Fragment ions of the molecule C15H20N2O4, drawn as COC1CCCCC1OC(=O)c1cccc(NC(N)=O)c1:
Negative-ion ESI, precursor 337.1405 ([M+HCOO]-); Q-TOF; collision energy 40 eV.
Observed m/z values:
strong (>30%): 135.032 248.129
medium (5-30%): 91.043
CCS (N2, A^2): 244.4
